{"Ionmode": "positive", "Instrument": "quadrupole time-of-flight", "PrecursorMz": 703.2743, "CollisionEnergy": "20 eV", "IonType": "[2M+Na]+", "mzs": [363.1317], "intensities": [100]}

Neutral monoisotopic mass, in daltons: 340.1423. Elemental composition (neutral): C19H20N2O4. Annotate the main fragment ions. 363.1317 C19H20N2NaO4+.
